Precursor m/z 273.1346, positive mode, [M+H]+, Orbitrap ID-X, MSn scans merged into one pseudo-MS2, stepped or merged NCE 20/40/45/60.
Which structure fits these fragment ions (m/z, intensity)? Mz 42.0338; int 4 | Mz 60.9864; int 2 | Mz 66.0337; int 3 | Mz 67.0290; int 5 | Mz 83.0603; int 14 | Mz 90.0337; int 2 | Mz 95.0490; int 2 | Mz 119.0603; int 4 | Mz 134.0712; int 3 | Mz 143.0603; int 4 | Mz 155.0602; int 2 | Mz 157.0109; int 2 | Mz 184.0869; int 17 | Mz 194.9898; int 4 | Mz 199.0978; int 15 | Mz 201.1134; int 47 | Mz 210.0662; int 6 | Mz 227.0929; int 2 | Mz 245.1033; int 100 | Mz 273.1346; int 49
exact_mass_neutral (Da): 272.1273. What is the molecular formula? C14H16N4O2. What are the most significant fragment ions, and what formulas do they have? 245.1033 C12H13N4O2+, 210.0662 C12H8N3O+, 201.1134 C11H13N4+, 199.0978 C11H11N4+, 184.0869 C11H10N3+. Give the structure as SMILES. CCOC(=O)c1ccc(Nc2nc(C)cc(N)n2)cc1.
